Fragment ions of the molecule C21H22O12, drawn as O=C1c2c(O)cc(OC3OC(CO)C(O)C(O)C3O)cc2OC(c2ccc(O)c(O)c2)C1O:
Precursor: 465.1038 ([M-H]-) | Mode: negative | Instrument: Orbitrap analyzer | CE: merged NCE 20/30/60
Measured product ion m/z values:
# Intense (> 30 %)
125.0238, 285.0408, 303.0508
# Moderate (5–30 %)
149.0238, 151.0030, 153.0186, 175.0393, 177.0190, 178.9980, 181.0137, 275.0564, 299.0568, 341.0521, 343.0678
# Faint (≤ 5 %)
199.0391, 217.0498
